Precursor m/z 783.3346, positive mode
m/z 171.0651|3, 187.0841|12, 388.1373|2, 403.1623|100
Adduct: [2M+Na]+
Neutral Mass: 380.1736
Formula: C22H24N2O4
Groups: amide, methoxy, benzene ring
Smiles: c12cc(OC)ccc1OCCC21CC1C(=O)NC(C)(C(N)=O)c1ccccc1
Name: 2-{[(2'S,4R)-6-methoxy-2,3-dihydrospiro[1-benzopyran-4,1'-cyclopropan]-2'-yl]formamido}-2-phenylpropanamide
Instrument: Bruker timsTOF Pro 2
Collision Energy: 60 eV
Ccs: 268.2
